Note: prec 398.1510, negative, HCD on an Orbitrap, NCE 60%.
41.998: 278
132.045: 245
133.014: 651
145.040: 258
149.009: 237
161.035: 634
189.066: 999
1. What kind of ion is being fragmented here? [M-H]-
2. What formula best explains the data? C21H22FN3O4
3. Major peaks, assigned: 189.066 C10H9N2O2-; 161.035 C8H5N2O2-; 145.040 C8H5N2O-; 132.045 C8H6NO-; 41.998 CNO-
4. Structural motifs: amide; methoxy; benzene ring; pyrimidine; aryl fluoride
5. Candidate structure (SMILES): CCn1c(=O)c2ccccc2n(CC(=O)NC(C)c2cc(F)ccc2OC)c1=O
